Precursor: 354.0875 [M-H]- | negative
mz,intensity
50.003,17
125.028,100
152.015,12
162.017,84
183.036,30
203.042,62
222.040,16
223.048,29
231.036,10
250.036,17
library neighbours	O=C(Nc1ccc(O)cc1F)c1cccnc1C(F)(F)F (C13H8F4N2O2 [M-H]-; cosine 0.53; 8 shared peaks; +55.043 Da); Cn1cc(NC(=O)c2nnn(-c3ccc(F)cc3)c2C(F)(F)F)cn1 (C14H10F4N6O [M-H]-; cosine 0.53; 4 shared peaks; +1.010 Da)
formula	C16H13F4N3O2
fragments	250.036 C12H5F3N2O-; 223.048 C11H6F3N2-; 183.036 C11H4FN2-; 162.017 C6H3F3NO-; 125.028 C6H4FNO-
smiles	NC1(C(=O)Nc2ccc(Oc3ccc(C(F)(F)F)cn3)c(F)c2)CC1
instrument	Orbitrap ID-X
collision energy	NCE 60
